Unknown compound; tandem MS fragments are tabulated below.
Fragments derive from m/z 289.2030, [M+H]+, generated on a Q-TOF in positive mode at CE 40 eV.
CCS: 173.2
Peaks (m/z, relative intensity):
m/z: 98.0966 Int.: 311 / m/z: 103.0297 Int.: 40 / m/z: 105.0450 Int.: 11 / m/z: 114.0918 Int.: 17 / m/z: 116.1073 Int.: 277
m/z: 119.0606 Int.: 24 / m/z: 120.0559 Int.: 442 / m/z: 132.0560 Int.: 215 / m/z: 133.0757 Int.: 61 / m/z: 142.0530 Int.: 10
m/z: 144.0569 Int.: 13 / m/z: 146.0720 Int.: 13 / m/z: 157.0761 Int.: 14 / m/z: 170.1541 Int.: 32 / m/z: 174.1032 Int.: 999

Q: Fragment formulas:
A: 174.1032 C10H12N3+, 170.1541 C10H20NO+, 132.0560 C7H6N3+, 120.0559 C6H6N3+, 116.1073 C6H14NO+, 103.0297 C6H3N2+, 98.0966 C6H12N+
Q: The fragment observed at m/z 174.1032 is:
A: C10H12N3+
Q: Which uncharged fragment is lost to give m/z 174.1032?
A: C6H13NO
Q: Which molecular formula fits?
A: C16H24N4O
Q: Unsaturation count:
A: 7
Q: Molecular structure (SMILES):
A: CC1CN(C(C)(C)CNc2ccc(C#N)cn2)CC(C)O1
